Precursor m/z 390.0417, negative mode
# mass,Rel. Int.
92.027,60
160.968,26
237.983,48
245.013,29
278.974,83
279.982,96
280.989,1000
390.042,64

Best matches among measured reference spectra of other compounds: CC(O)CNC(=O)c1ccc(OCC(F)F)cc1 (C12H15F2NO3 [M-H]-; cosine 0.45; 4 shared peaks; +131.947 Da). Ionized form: [M-H]-. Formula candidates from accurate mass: C13H20ClF2NO4S2 (-0.1 ppm), C18H15Cl2N3O3 (-0.2 ppm), C17H15ClN3O4P (+0.3 ppm), C16H13F4NO4S (-3.0 ppm), C14H15F2N3O4S2 (+4.5 ppm); 192 CHNOPSFCl formulas within 10 ppm. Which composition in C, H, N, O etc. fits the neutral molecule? C18H15Cl2N3O3. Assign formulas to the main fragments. 280.989 C12H7Cl2N2O2-, 278.974 C12H5Cl2N2O2-. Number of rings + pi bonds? 12. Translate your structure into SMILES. Cc1noc(C)c1COc1cccc(C(=O)Nc2cc(Cl)c(Cl)cn2)c1. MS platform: Bruker timsTOF Pro 2. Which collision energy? stepped 20/40/60 eV. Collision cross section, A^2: 191.1.
